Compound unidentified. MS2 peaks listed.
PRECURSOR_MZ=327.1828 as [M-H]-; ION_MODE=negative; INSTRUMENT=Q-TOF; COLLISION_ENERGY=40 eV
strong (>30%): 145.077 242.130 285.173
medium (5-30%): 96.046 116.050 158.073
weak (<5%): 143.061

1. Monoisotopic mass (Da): 328.1899
2. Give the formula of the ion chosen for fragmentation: C18H23N4O2-
3. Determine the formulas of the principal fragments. 285.173 C16H21N4O-; 242.130 C14H16N3O-; 145.077 C9H9N2-
4. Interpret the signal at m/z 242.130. C14H16N3O-
5. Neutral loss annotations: C2H2O (ketene) to 285.173
6. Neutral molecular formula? C18H24N4O2
7. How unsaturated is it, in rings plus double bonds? 9
8. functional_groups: amide, benzene ring, pyrrolidine, imidazole
9. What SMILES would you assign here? c12c(C)cccc1nc(CNC(=O)C1(C)CCN(C(C)=O)C1)n2C
